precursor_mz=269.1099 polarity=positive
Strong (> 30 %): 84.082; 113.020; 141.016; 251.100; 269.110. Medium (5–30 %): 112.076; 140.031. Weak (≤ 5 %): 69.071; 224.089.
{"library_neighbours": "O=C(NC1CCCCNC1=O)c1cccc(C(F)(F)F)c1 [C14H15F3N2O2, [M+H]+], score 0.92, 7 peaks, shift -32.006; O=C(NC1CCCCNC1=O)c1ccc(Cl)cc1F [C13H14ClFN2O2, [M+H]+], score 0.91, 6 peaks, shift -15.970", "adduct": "[M+H]+", "neutral_mass": "268.1023", "formula": "C13H14F2N2O2", "precursor_ion": "C13H15F2N2O2+", "fragments": "251.100 C13H13F2N2O+; 141.016 C7H3F2O+; 113.020 C6H3F2+; 112.076 C6H10NO+; 84.082 C5H10N+", "smiles": "C1CCC(NC(=O)c2cc(F)ccc2F)C(=O)NC1", "instrument": "Bruker timsTOF Pro 2", "collision_energy": "20/40/60 eV combined", "ccs": "156.1"}
